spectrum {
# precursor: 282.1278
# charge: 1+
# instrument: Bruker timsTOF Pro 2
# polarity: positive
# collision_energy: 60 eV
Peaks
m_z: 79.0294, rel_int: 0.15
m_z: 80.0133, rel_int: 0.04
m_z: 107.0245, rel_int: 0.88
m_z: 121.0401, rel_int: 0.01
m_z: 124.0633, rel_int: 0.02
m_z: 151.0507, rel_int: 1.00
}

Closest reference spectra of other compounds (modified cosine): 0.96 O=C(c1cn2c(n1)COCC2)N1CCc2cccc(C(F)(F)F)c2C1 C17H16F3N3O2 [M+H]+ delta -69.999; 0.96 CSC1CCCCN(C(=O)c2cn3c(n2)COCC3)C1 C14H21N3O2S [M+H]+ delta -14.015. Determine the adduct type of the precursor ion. [M+H]+. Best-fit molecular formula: C13H19N3O2S. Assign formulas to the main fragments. 151.0507 C7H7N2O2+; 107.0245 C5H3N2O+; 79.0294 C4H3N2+. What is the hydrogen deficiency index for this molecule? 6. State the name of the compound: 1-{5H,6H,8H-imidazo[2,1-c][1,4]oxazine-2-carbonyl}-2-[(methylsulfanyl)methyl]pyrrolidine. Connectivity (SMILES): CSCC1CCCN1C(=O)c1cn2c(n1)COCC2.
